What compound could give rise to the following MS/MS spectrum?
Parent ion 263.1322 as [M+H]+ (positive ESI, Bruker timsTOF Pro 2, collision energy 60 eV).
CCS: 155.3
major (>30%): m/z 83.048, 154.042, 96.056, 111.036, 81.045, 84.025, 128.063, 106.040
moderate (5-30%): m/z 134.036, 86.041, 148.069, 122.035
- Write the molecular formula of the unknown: C10H16F2N4O2
- Propose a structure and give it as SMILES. CCC(CO)NC(=O)Nc1ccn(CC(F)F)n1
